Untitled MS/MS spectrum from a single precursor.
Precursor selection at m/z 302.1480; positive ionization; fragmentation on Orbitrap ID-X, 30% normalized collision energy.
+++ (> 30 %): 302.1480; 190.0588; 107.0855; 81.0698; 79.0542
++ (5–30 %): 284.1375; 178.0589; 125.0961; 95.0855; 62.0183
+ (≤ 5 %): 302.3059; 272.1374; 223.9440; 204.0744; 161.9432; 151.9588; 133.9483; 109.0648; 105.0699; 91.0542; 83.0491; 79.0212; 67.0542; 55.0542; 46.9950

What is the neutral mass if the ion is [M+H]+? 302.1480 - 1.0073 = 301.1407 Da.
Formula: C14H18F3N3O, +1.7 ppm, RDBE 6 (one of 15 candidates at 5 ppm).
Sub-formulas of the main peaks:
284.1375 C14H17F3N3+, loss of water (H2O)
272.1374 C13H17F3N3+, loss of formaldehyde (CH2O)
190.0588 C7H7F3N3+, loss of C7H12O
178.0589 C6H7F3N3+, loss of C8H12O
125.0961 C8H13O+, loss of C6H6F3N3
107.0855 C8H11+, loss of C6H8F3N3O
95.0855 C7H11+, loss of C7H8F3N3O
81.0698 C6H9+, loss of C8H10F3N3O
79.0542 C6H7+, loss of C8H12F3N3O
Assign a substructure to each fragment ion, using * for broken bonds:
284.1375 *CCC1(CC*)CCCN1c1nc(C)cc(C(F)(F)F)n1
190.0588 *CN(*)c1nc(C)cc(C(F)(F)F)n1
178.0589 *N(*)c1nc(C)cc(C(F)(F)F)n1
125.0961 *CCCC1(*)CCOCC1
The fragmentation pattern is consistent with c1c(C)nc(N2CCCC23CCOCC3)nc1C(F)(F)F, formula C14H18F3N3O.
